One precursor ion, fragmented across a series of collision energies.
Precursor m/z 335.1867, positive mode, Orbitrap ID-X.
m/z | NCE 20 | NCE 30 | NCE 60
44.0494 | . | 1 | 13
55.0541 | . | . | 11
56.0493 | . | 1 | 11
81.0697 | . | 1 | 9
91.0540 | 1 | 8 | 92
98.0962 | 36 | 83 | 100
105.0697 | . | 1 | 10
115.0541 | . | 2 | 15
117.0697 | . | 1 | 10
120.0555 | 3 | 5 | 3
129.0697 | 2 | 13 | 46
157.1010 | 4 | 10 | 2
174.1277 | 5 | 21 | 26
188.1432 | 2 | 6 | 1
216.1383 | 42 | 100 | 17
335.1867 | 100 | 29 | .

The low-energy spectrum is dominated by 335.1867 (C20H23N4O+), the high-energy spectrum by 98.0962 (C6H12N+).
1. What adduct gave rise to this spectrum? [M+H]+
2. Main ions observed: 216.1383 C14H18NO+; 174.1277 C12H16N+; 129.0697 C10H9+; 115.0541 C9H7+; 105.0697 C8H9+; 98.0962 C6H12N+; 91.0540 C7H7+; 56.0493 C3H6N+
3. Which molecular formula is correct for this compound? C20H22N4O
4. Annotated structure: O=C(Cn1nnc2ccccc21)N1CCCCCC1c1ccccc1
